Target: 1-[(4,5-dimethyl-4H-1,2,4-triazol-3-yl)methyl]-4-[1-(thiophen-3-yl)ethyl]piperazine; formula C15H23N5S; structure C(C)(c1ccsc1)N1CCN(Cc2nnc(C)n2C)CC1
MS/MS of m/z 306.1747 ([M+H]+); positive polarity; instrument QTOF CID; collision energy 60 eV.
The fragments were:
moz=70.066; height=5; assignment=C4H8N+ / moz=77.040; height=14 / moz=78.047; height=4; assignment=C6H6+ / moz=84.068; height=2; assignment=C4H8N2+ / moz=99.093; height=26; assignment=C5H11N2+ / moz=109.011; height=3; assignment=C6H5S+ / moz=111.027; height=100; assignment=C6H7S+
Collision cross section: 168.5
